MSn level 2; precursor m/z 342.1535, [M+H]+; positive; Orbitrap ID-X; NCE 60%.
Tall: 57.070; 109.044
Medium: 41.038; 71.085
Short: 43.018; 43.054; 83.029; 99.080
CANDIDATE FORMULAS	C17H24FNO3S (+0.4 ppm), C10H24N5O6P (-0.6 ppm), C14H29Cl2N3S (+0.9 ppm), C7H20ClF4N9 (-1.2 ppm), C13H23N7S2 (+1.7 ppm); 22 CHNOPSFCl formulas within 5 ppm
FORMULA	C17H24FNO3S
FRAGMENTS	109.044 C7H6F+; 71.085 C5H11+; 57.070 C4H9+; 43.054 C3H7+; 41.038 C3H5+
DIAGNOSTIC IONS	109.044 = fluorobenzyl, 57.070 = butyl cation
SMILES	C1CS(=O)(=O)CC1N(Cc1ccccc1F)C(=O)CC(C)(C)C
